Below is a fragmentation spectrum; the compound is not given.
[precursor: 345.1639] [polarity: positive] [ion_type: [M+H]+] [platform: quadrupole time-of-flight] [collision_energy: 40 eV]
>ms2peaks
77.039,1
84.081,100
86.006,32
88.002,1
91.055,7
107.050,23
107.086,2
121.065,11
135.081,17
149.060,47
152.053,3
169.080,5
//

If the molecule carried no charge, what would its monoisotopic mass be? 344.1558. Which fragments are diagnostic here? 91.055 = benzyl/tropylium; 84.081 = tetrahydropyridinium (piperidine type). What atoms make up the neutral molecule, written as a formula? C19H24N2O2S. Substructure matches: amide, benzene ring, piperidine, thiazole. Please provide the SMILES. CCOc1ccccc1CCC(=O)N1CCCCC1c1nccs1. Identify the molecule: 3-(2-ethoxyphenyl)-1-[2-(1,3-thiazol-2-yl)piperidin-1-yl]propan-1-one.
